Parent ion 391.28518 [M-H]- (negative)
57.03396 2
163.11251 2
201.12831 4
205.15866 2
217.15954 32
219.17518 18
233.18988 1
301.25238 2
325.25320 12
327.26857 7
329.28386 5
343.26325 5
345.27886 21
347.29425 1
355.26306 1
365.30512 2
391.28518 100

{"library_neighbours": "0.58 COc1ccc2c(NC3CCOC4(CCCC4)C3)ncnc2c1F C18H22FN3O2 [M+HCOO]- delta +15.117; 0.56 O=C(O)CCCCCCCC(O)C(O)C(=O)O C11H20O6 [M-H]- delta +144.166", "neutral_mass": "392.2927", "formula": "C24H40O4", "precursor_ion": "C24H39O4-", "fragments": "345.27886 C23H37O2-, 343.26325 C23H35O2-, 329.28386 C23H37O-, 327.26857 C23H35O-, 325.25320 C23H33O-, 219.17518 C15H23O-, 217.15954 C15H21O-, 201.12831 C14H17O-", "smiles": "CC(CCC(=O)O)C1CCC2C3C(O)CC4CCCCC4(C)C3CC(O)C12C", "name": "Isodeoxycholic acid", "instrument": "Orbitrap ID-X, MSn scans merged into one pseudo-MS2", "collision_energy": "NCE 20/40/60/75 merged"}
